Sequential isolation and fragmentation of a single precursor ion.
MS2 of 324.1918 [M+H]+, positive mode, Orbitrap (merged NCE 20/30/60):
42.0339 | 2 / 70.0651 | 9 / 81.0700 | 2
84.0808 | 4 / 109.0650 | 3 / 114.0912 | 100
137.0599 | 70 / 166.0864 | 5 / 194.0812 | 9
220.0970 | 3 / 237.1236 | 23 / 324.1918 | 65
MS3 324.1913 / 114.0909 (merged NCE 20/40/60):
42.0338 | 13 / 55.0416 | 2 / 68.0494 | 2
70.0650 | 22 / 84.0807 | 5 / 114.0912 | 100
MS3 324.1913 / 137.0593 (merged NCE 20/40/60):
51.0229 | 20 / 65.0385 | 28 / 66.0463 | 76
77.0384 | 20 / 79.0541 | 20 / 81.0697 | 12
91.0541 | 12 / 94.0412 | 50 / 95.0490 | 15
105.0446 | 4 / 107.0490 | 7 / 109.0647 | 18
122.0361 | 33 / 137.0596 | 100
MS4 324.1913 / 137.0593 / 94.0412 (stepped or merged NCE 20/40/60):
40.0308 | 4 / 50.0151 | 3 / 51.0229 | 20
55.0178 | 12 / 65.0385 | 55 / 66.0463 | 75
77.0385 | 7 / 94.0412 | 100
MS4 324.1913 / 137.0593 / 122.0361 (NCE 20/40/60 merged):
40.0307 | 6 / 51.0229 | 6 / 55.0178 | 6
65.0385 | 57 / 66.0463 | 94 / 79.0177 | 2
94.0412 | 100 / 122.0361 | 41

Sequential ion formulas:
C16H26N3O4+, minus C10H14N2O3 gives C6H12NO+
C16H26N3O4+, minus C8H17N3O2 gives C8H9O2+, minus C2H3O gives C6H6O+
C16H26N3O4+, minus C8H17N3O2 gives C8H9O2+, minus CH3 gives C7H6O2+
1. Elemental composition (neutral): C16H25N3O4
2. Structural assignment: O1CCN(CCNCc2cccc(OC)c2OCC(N)=O)CC1
